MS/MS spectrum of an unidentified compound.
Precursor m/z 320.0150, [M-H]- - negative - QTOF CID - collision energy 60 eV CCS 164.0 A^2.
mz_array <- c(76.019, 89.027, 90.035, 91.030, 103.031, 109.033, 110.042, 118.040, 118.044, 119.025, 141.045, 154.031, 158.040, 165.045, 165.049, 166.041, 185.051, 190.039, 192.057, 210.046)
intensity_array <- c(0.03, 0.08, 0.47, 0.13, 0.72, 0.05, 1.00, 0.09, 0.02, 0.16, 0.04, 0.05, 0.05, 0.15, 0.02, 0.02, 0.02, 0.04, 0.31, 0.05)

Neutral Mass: 321.0220
Formula: C13H8FN3O4S
Groups: carboxylic acid; aniline nitrogen; nitrile; sulfonamide; benzene ring; pyridine; aryl fluoride
Smiles: N#Cc1cncc(S(=O)(=O)Nc2cc(C(=O)O)ccc2F)c1
